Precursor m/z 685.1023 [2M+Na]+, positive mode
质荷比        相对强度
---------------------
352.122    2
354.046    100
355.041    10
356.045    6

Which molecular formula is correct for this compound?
C14H13N5OS2
RDBE:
11
MS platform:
Bruker timsTOF Pro 2
Collision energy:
20 eV
CCS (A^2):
245.3
